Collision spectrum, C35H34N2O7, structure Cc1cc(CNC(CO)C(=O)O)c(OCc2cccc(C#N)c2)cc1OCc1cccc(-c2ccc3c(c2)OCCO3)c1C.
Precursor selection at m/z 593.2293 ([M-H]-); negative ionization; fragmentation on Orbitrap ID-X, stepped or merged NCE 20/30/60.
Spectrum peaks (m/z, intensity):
strong (>30%): 135.0447 [C8H7O2-] 593.2276 [C35H33N2O7-]
medium (5-30%): 72.0086 [C2H2NO2-]
weak (<5%): 116.0503 [C8H6N-] 136.0528 [C8H8O2-] 148.0398
